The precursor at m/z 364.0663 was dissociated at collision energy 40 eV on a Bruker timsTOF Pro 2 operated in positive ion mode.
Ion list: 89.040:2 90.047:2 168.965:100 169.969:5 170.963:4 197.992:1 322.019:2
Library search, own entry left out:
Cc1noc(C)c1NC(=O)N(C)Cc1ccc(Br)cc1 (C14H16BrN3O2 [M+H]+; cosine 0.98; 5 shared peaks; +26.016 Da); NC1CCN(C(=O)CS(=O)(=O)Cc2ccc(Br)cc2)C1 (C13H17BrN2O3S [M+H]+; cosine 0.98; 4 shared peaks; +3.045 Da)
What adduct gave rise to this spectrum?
[M+H]+
Exact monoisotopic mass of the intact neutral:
363.0582
Which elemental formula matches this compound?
C16H18BrN3O2
Please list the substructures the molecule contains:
amide; benzene ring; aryl bromide
Inferred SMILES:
CCCn1nc(C(=O)N(C)Cc2ccccc2Br)ccc1=O
